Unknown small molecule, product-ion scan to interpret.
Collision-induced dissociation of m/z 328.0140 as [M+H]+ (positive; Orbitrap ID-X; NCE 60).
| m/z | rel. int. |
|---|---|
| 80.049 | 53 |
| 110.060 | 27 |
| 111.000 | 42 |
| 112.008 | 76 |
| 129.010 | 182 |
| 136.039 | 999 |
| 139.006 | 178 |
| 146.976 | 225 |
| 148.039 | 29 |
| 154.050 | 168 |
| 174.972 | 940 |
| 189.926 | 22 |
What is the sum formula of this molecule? C14H11Cl2NO4
Compound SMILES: c1(CNc2ccc(C(=O)O)c(O)c2)cc(Cl)cc(Cl)c1O
